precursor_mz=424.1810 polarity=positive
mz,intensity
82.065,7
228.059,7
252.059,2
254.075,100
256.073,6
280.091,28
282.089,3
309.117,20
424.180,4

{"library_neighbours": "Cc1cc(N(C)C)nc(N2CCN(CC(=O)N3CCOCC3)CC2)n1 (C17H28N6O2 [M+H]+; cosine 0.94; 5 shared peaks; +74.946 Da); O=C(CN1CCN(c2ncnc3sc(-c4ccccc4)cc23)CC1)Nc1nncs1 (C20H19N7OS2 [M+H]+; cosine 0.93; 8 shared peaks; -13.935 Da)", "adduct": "[M+H]+", "neutral_mass": "423.1729", "formula": "C22H25N5O2S", "fragments": "309.117 C17H17N4S+; 280.091 C16H14N3S+; 254.075 C14H12N3S+; 228.059 C12H10N3S+; 82.065 C5H8N+", "smiles": "O=C(CN1CCN(c2ncnc3sc(-c4ccccc4)cc23)CC1)N1CCOCC1", "instrument": "Bruker timsTOF Pro 2", "collision_energy": "40 eV", "ccs": "208.7"}
